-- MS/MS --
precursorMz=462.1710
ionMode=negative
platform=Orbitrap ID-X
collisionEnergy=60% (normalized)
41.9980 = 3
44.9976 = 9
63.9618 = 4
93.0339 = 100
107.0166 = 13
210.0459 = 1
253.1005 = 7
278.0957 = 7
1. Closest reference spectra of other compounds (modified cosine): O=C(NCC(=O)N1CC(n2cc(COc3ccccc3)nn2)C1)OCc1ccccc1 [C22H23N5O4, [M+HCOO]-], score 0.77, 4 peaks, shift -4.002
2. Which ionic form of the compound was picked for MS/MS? [M+HCOO]-
3. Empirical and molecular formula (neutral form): C21H27N3O4S
4. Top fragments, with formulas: 278.0957 C13H16N3O2S-; 253.1005 C12H17N2O2S-; 107.0166 C3H7O2S-
5. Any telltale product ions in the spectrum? 41.9980 = cyanate
6. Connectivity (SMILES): CCCS(=O)(=O)N1CCc2ccc(NC(=O)NCCOc3ccccc3)cc2C1
